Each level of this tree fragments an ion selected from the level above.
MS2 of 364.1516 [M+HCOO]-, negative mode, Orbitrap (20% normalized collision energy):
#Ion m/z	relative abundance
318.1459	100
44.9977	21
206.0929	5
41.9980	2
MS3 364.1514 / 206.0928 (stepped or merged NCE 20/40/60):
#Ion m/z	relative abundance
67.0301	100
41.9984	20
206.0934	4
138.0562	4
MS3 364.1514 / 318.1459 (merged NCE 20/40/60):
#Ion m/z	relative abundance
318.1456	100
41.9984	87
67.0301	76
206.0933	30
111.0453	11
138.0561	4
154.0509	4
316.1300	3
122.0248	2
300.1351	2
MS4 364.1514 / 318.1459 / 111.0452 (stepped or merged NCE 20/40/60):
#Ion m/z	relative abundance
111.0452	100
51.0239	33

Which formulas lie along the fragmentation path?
C17H22N3O6-, minus C7H10O4 gives C10H12N3O2-
C17H22N3O6-, minus CH2O2 gives C16H20N3O4-, minus C10H13N3O2 gives C6H7O2-
Q: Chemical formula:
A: C16H21N3O4
Q: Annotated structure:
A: COCc1ccc(C(=O)NC2CC(Cn3ccnc3)CC2O)o1
